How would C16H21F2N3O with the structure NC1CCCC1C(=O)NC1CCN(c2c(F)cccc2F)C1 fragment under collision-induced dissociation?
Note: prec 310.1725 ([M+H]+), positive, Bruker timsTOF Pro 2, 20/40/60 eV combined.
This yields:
mz[310.1729]=100 "C16H22F2N3O+"
mz[182.0786]=86 "C10H10F2N+"
mz[199.1052]=47 "C10H13F2N2+"
mz[140.0317]=41 "C7H4F2N+"
mz[180.0629]=30 "C10H8F2N+"
mz[293.1477]=27 "C16H19F2N2O+"
mz[142.0476]=13 "C7H6F2N+"
mz[114.0918]=10 "C6H12NO+"
mz[112.0764]=10 "C6H10NO+"
mz[292.1626]=9 "C16H20F2N3+"
mz[84.0814]=7 "C5H10N+"
mz[120.0252]=6
